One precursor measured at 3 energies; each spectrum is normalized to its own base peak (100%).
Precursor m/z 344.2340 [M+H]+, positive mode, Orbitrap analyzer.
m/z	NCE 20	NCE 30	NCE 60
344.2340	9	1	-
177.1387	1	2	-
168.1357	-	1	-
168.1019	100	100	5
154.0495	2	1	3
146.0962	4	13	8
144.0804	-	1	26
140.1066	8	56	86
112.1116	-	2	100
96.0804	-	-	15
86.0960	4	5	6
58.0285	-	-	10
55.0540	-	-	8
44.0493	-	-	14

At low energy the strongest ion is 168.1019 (C9H14NO2+), but at high energy 112.1116 (C7H14N+) outgrows it.
fragments: 168.1019 C9H14NO2+; 146.0962 C10H12N+; 144.0804 C10H10N+; 140.1066 C8H14NO+; 112.1116 C7H14N+; 96.0804 C6H10N+; 58.0285 C2H4NO+; 44.0493 C2H6N+
formula: C20H29N3O2
smiles: c1(C2CCCCCN2C(=O)CN2CCCCCCC2=O)ccncc1
